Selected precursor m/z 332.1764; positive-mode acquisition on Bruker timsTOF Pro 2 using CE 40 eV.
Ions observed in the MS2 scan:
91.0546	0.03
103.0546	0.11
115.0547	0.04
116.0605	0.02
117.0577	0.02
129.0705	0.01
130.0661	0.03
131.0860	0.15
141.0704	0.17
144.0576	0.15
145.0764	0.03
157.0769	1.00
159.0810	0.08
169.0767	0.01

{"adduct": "[M+H]+", "formula": "C21H21N3O", "smiles": "c1cccc(-c2cnc(CNC(=O)C3CC3c3ccccc3C)[nH]2)c1"}
